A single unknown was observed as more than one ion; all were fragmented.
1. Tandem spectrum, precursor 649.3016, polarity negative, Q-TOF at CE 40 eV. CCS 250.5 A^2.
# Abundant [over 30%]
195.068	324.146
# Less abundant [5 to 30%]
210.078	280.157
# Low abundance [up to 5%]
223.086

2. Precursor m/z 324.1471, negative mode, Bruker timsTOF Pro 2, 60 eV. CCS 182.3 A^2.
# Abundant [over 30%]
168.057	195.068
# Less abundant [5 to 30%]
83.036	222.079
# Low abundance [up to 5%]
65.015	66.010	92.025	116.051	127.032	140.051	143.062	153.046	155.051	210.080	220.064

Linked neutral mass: 325.1544 from 649.3016 as [2M-H]-, 325.1544 from 324.1471 as [M-H]-
formula: C17H19N5O2
fragments: from the [M-H]- precursor, 222.079 C12H8N5-; 210.080 C11H8N5-; 195.068 C11H7N4-
name: (2S,3S)-3-methyl-2-({5-phenyl-[1,2,4]triazolo[1,5-a]pyrimidin-7-yl}amino)pentanoic acid
smiles: C(Nc1cc(-c2ccccc2)nc2ncnn12)(C(=O)O)C(C)CC
